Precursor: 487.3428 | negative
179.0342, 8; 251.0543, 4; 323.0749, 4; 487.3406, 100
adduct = [M-H]-
candidate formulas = C30H48O5 (-0.2 ppm), C31H52S2 (-2.0 ppm), C23H45FN6O4 (+3.0 ppm); 24 CHNOPSFCl formulas within 5 ppm
formula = C30H48O5
precursor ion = C30H47O5-
instrument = Orbitrap ID-X
collision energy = NCE 20%
